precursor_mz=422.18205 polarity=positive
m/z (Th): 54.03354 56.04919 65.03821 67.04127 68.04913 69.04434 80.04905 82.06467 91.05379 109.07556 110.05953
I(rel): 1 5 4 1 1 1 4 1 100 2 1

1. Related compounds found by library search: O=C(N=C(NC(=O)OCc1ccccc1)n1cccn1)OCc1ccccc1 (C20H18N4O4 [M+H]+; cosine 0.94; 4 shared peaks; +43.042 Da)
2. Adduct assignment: [M+H]+
3. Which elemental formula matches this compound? C22H23N5O4
4. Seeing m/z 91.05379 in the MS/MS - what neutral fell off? C15H17N5O4
5. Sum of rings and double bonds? 14
6. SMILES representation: O=C(NCC(=O)N1CC(n2cc(COc3ccccc3)nn2)C1)OCc1ccccc1
7. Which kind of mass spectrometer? Orbitrap ID-X
8. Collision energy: 60% (normalized)
